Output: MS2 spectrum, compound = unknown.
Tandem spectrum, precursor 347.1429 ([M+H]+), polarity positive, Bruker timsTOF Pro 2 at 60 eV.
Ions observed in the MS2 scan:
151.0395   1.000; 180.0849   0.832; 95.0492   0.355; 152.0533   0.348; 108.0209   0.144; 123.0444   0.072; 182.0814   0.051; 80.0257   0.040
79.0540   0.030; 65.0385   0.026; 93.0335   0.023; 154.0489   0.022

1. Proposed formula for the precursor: C18H23N2O3S+
2. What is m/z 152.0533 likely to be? C8H10NS+
3. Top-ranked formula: C18H22N2O3S
4. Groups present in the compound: amide; phenol; methoxy; benzene ring; thiazole
5. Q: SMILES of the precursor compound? COc1ccc(C(=O)NCCCc2nc3c(s2)CCCC3)c(O)c1
